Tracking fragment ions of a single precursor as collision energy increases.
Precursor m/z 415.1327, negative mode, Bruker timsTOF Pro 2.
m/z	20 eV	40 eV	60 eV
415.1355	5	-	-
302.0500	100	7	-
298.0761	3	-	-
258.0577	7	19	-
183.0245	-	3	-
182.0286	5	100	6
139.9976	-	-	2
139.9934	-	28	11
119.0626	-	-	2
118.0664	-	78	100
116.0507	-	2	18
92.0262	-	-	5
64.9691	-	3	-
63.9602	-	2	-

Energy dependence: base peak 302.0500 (C15H12NO4S-) at low CE -> 118.0664 (C8H8N-) at high CE.
{"adduct": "[M-H]-", "fragments": "302.0500 C15H12NO4S-; 182.0286 C8H8NO2S-; 139.9934 C6H4O2S-; 118.0664 C8H8N-; 116.0507 C8H6N-", "formula": "C21H24N2O5S", "smiles": "S(=O)(=O)(c1cccc(C(=O)OCC(=O)NC(C)(C)C)c1)N1CCc2ccccc21", "name": "(tert-butylcarbamoyl)methyl 3-(2,3-dihydro-1H-indole-1-sulfonyl)benzoate"}
